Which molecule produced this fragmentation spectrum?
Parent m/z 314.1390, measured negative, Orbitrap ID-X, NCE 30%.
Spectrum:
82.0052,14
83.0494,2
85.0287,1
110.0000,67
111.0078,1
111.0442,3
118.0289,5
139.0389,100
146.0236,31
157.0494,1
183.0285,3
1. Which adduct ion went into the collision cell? [M-H]-
2. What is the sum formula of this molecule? C18H21NO4
3. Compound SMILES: CCCCc1ccc(NC(=O)c2cc(=O)c(OCC)co2)cc1
